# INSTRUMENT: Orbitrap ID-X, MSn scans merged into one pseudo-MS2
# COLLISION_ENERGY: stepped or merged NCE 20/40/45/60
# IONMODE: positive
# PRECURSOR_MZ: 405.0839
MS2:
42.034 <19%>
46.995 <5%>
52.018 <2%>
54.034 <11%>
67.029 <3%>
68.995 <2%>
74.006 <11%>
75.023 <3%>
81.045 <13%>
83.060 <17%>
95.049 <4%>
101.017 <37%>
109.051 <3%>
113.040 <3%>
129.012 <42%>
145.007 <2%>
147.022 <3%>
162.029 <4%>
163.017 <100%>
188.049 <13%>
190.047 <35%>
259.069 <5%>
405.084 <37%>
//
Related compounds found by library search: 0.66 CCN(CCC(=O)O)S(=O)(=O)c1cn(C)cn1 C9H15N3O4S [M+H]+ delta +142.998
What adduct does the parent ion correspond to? [M+H]+
From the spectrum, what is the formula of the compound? C15H15F3N4O4S
Elemental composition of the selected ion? C15H16F3N4O4S+
Identify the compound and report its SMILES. Cn1cnc(S(=O)(=O)NC2CCN(c3cccc(OC(F)(F)F)c3)C2=O)c1
